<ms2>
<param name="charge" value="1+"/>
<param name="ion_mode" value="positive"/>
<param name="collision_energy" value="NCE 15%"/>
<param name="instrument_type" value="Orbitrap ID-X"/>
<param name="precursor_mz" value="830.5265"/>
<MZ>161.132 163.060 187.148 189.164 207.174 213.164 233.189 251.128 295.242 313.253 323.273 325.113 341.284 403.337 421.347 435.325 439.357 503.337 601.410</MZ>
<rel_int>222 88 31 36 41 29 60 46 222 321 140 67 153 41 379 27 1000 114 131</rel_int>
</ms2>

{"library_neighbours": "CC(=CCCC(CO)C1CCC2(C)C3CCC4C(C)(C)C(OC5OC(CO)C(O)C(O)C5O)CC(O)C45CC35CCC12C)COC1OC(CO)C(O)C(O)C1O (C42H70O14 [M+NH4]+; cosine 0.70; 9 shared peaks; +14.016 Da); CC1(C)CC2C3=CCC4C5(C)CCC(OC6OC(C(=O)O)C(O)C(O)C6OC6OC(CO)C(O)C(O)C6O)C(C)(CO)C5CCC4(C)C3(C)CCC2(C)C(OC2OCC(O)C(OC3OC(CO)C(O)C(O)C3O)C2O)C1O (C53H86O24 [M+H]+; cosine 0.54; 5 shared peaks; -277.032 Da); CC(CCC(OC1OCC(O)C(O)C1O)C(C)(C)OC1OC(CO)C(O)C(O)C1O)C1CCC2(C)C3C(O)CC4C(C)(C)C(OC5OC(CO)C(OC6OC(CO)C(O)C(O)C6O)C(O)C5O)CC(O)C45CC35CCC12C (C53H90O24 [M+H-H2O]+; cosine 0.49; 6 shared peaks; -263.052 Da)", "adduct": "[M+NH4]+", "formula": "C43H72O14", "class": "Steroidal glycosides", "smiles": "COC1C=C2C(CCC(OC3OC(CO)C(O)C(O)C3O)C2(C)C)C2(C)CCC3(C)C(C(C)C(O)C(C=C(C)C)OC4OC(CO)C(O)C(O)C4O)CCC3(C)C12", "name": "Karaviloside V"}
